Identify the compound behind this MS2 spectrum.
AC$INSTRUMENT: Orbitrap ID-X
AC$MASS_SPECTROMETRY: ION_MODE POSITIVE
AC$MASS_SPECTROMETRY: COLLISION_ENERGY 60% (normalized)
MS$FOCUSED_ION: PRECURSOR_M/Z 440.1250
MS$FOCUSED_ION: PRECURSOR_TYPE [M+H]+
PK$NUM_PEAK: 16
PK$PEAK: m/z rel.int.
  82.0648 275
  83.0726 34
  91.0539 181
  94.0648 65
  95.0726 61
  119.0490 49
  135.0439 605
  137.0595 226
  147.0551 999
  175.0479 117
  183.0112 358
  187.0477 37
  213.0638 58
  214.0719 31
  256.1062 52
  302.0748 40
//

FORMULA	C20H20F3N3O3S
SMILES	O=S(=O)(c1ccc2c(c1)CCO2)N1CCC2CN(c3ccc(C(F)(F)F)cn3)CC21
